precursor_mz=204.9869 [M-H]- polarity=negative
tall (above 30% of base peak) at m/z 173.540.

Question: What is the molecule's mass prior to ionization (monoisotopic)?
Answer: 205.9946
Question: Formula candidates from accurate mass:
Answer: C8H5ClF2O2 (-2.1 ppm), C9H3FN2OS (-4.1 ppm), C10H4FO2P (+4.3 ppm); 6 CHNOPSFCl formulas within 5 ppm
Question: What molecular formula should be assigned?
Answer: C8H5ClF2O2
Question: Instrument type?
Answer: Orbitrap ID-X
Question: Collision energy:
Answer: 60% (normalized)
